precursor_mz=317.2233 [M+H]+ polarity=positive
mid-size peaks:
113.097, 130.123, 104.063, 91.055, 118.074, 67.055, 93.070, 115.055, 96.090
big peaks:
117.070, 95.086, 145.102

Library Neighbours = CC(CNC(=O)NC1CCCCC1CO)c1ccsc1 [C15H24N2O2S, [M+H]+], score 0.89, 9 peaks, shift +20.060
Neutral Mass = 316.2151
Formula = C19H28N2O2
Smiles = CC1CC(CNC(=O)NCc2ccc(C3CCC3)cc2)CCO1
Name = 1-[(4-cyclobutylphenyl)methyl]-3-[(2-methyloxan-4-yl)methyl]urea
Instrument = Bruker timsTOF Pro 2
Collision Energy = 40 eV
Ccs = 181.9
